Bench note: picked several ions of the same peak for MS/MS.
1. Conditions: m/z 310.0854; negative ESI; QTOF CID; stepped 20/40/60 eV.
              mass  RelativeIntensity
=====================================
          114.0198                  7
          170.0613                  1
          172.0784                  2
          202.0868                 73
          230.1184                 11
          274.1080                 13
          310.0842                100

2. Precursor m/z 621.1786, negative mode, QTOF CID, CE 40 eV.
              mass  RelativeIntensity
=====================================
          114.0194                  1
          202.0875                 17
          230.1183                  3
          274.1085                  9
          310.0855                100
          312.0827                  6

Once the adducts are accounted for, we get 311.0927 from 310.0854 as [M-H]-; 311.0929 from 621.1786 as [2M-H]-.
{"formula": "C15H18ClNO4", "fragments": "from the [2M-H]- precursor, 310.0855 C15H17ClNO4-, 274.1085 C15H16NO4-, 230.1183 C14H16NO2-, 202.0875 C12H12NO2-", "smiles": "CC(NC(=O)C1(c2ccccc2Cl)CCOCC1)C(=O)O", "name": "2-{[4-(2-chlorophenyl)oxan-4-yl]formamido}propanoic acid"}
